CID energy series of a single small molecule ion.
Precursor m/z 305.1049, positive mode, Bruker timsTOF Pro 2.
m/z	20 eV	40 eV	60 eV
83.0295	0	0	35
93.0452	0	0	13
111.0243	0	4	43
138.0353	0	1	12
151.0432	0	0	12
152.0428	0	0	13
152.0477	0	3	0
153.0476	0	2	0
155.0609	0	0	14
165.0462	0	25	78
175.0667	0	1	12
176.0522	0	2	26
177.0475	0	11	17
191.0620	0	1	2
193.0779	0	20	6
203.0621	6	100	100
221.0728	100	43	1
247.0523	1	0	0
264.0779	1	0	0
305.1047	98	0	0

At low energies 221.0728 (C11H10FN2O2+) dominates the spectrum; 203.0621 (C11H8FN2O+) does so at high energies.
{"adduct": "[M+H]+", "fragments": "221.0728 C11H10FN2O2+, 203.0621 C11H8FN2O+, 193.0779 C10H10FN2O+, 177.0475 C9H6FN2O+, 176.0522 C10H7FNO+, 93.0452 C5H5N2+", "formula": "C14H13FN4O3", "smiles": "Cc1noc(C2CC(O)CN2c2nc3cc(F)ccc3o2)n1", "name": "(3R,5R)-1-(5-fluoro-1,3-benzoxazol-2-yl)-5-(3-methyl-1,2,4-oxadiazol-5-yl)pyrrolidin-3-ol"}
